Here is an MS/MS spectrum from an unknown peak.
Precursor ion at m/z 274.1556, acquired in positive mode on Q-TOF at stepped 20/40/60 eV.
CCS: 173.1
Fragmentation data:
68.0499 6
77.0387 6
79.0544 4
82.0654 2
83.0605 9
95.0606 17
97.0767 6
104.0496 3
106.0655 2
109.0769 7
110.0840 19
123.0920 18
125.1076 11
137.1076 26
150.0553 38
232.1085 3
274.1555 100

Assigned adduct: [M+H]+. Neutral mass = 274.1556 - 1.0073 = 273.1483 Da.
Exam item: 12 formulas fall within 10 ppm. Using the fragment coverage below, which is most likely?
C8H19N9S -0.3 ppm, 70%
C15H19N3O2 +2.2 ppm, 93%
C8H16FN9O +7.8 ppm, 70%
The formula C15H19N3O2 best accounts for the observed fragments, at +2.2 ppm and RDBE 8.
Which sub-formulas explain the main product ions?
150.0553 C8H8NO2+, loss of C7H12N2
137.1076 C8H13N2+, loss of C7H7NO2
125.1076 C7H13N2+, loss of C8H7NO2
123.0920 C7H11N2+, loss of C8H9NO2
110.0840 C6H10N2+, loss of C9H10NO2
95.0606 C5H7N2+, loss of C10H13NO2
83.0605 C4H7N2+, loss of C11H13NO2
The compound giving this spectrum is 4-({[1-methyl-3-(propan-2-yl)-1H-pyrazol-4-yl]methyl}amino)benzoic acid, C15H19N3O2, SMILES CC(C)c1nn(C)cc1CNc1ccc(C(=O)O)cc1.
